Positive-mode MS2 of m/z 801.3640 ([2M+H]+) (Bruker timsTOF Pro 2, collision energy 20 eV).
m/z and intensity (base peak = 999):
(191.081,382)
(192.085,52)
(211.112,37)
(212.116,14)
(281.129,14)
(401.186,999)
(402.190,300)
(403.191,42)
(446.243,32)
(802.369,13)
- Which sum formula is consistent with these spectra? C25H24N2O3
- Compound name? N-[(1S)-1-[3-(benzyloxy)phenyl]ethyl]-1-oxo-1,2,3,4-tetrahydroisoquinoline-4-carboxamide
- SMILES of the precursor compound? CC(NC(=O)C1CNC(=O)c2ccccc21)c1cccc(OCc2ccccc2)c1
